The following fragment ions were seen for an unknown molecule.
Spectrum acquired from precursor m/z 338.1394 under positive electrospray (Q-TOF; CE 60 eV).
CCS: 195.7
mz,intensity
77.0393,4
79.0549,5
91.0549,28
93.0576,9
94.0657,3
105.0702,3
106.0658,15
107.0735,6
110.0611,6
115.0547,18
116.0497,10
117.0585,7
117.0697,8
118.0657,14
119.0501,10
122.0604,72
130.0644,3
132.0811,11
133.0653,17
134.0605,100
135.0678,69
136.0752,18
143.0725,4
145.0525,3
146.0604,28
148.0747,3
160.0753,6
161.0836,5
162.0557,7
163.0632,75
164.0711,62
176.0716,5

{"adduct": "[M+H]+", "neutral_mass": "337.1314", "diagnostic_ions": "91.0549 = benzyl/tropylium", "formula": "C20H19NO4", "groups": "ester; lactam; benzene ring", "smiles": "O=C1CCc2cc(OC(=O)COc3ccc4c(c3)CCC4)ccc2N1"}
